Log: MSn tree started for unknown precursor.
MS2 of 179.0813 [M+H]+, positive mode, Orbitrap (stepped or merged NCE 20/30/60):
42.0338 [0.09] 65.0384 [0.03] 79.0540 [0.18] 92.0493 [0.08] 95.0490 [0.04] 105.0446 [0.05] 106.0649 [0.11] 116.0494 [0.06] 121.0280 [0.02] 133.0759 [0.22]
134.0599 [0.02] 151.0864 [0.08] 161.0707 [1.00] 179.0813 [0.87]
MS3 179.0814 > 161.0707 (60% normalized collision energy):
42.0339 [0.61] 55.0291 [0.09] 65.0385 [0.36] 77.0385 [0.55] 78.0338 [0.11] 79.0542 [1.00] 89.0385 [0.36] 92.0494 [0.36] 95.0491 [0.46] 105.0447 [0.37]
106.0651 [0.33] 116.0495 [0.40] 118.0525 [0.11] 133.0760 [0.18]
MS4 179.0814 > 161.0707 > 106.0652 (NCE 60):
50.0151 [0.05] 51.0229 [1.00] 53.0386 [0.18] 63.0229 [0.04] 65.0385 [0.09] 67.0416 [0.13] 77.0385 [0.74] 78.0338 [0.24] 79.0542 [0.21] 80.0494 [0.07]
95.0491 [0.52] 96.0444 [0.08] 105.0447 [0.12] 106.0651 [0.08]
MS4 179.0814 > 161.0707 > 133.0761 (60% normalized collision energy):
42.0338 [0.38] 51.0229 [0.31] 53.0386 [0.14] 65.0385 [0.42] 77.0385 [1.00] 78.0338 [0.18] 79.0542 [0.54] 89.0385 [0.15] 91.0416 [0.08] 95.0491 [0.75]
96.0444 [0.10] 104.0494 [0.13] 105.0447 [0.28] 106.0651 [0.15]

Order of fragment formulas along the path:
C9H11N2O2+ -(H2O)-> C9H9N2O+ -(C2HNO)-> C7H8N+
C9H11N2O2+ -(H2O)-> C9H9N2O+ -(CO)-> C8H9N2+
Best-fit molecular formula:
C9H10N2O2
In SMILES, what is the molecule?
c1(N)ncc2c(c1C(=O)O)CCC2
